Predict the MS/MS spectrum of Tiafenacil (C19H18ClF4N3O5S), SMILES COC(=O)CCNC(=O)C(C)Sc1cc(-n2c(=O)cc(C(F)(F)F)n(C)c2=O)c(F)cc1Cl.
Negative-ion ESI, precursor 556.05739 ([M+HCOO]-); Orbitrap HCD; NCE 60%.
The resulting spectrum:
big peaks [above 30% of base peak]: 44.99778 [CHO2-]
mid-size peaks [5-30%]: 130.01031; 102.00159 [C3H4NOS-]
